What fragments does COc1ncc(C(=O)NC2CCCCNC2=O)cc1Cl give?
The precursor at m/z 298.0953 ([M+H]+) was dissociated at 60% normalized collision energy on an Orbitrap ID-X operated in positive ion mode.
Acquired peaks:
Major (over 30%): 72.9841 / 84.0810 [C5H10N+] / 114.0109 [C5H5ClN+] / 142.0060 [C6H5ClNO+] / 170.0012 [C7H5ClNO2+]
Moderate (5 to 30%): 126.9825 [C5H2ClNO+] / 128.9743 / 160.0167
